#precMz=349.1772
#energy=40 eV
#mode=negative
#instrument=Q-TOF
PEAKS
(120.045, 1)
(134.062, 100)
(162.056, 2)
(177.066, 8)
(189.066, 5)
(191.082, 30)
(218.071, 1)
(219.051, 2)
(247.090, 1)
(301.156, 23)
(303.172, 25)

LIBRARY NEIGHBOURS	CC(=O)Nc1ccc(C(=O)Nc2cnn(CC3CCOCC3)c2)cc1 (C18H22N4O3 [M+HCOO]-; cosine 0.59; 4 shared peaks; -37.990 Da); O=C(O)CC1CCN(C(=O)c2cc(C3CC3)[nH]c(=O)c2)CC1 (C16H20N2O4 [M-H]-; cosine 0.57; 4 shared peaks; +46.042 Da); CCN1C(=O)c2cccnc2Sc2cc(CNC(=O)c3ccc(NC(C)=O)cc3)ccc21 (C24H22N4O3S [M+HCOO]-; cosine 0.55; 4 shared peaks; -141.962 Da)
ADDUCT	[M+HCOO]-
NEUTRAL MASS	304.1787
FORMULA	C17H24N2O3
FRAGMENTS	303.172 C17H23N2O3-, 191.082 C10H11N2O2-, 189.066 C10H9N2O2-, 177.066 C9H9N2O2-, 134.062 C8H8NO-
NEUTRAL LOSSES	CH2O2 (formic acid from the adduct) to 303.172
SMILES	CNC(=O)c1cccc(C(=O)NCC(O)C2CCCCC2)c1
